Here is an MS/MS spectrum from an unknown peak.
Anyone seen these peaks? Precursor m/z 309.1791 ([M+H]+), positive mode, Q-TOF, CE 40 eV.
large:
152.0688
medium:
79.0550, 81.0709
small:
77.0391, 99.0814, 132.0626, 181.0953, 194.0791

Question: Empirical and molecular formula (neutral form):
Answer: C14H23F3N2O2
Question: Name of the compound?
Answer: 1-{5-[(oxepan-4-yl)amino]-2-(trifluoromethyl)piperidin-1-yl}ethan-1-one
Question: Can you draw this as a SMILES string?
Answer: CC(=O)N1CC(NC2CCCOCC2)CCC1C(F)(F)F
